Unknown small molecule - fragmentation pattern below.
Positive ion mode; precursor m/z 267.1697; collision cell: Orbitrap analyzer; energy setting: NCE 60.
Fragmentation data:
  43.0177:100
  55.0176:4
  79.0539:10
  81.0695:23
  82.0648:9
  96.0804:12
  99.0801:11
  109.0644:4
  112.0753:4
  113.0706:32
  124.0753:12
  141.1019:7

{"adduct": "[M+H]+", "formula": "C14H22N2O3", "smiles": "CC1CC(C)C(C(=O)N2CCC3(CNC(=O)C3)C2)O1"}
